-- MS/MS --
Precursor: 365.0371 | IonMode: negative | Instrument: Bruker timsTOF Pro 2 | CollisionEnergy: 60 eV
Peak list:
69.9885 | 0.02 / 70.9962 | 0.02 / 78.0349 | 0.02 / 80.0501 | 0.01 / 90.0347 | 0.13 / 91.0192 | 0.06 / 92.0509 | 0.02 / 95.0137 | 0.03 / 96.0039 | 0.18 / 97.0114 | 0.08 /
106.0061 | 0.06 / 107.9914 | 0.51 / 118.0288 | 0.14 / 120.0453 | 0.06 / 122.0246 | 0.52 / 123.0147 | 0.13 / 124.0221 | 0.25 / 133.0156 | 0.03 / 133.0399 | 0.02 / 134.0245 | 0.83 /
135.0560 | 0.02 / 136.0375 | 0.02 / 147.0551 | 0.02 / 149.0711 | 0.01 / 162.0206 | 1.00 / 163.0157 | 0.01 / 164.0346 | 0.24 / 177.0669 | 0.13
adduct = [M-H]-
candidate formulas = C14H9ClF2N6O2 (+0.1 ppm), C10H14ClF3N2O7 (+0.6 ppm), C16H15ClN2O4S (+0.7 ppm), C22H7FN2O3 (+0.8 ppm), C9H18Cl2FN4O4P (+4.6 ppm); 174 CHNOPSFCl formulas within 10 ppm
formula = C16H15ClN2O4S
groups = amide, lactam, benzene ring, thiophene, aryl chloride
smiles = CN(Cc1ccc(Cl)s1)C(=O)COc1cccc2c1NC(=O)CO2
